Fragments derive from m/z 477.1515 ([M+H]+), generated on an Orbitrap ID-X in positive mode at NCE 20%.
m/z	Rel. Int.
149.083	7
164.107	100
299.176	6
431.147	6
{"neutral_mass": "476.1431", "formula": "C22H24N2O10", "name": "BAPTA", "smiles": "O=C(O)CN(CC(=O)O)c1ccccc1OCCOc1ccccc1N(CC(=O)O)CC(=O)O"}
